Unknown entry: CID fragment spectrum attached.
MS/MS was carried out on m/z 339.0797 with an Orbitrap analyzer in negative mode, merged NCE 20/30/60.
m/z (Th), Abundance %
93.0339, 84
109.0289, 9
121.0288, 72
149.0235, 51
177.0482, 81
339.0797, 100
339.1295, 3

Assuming [M-H]-, subtracting the adduct gives 339.0797 + 1.0073 = 340.0870 Da for the neutral.
Accurate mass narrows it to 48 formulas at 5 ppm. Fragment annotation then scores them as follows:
C16H18FO5P -1.8 ppm, 100%
C10H12N8O6 -3.0 ppm, 100%
C18H16N2O3S -3.5 ppm, 100%
Fragment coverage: C18H16N2O3S equals C10H12N8O6. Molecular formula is C18H16N2O3S (-3.5 ppm, RDBE 12).
What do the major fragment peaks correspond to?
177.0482 C9H9N2S-, loss of C9H6O3
149.0235 C8H5O3-, loss of C10H10N2S
121.0288 C7H5O2-, loss of C11H10N2OS
109.0289 C6H5O2-, loss of C12H10N2OS
93.0339 C6H5O-, loss of C12H10N2O2S
Explained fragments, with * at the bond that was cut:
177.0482 *Nc1nc2c(CC)cccc2s1
121.0288 *COc1ccccc1O*
109.0289 *Oc1ccccc1O*
The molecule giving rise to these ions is CCc1cccc2sc(NC(=O)C3COc4ccccc4O3)nc12 (C18H16N2O3S).
